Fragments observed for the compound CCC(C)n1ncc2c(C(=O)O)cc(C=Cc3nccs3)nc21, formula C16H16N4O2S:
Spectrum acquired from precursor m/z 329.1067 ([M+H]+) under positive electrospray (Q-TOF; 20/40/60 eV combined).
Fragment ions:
- abundant [30-100%]: 273.045 [C12H9N4O2S+],329.108 [C16H17N4O2S+]
- less abundant [5-30%]: 173.027,174.033,188.043,199.032,200.029,201.042,202.044,227.038 [C11H7N4S+],228.036,255.034 [C12H7N4OS+]
Collision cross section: 187.0
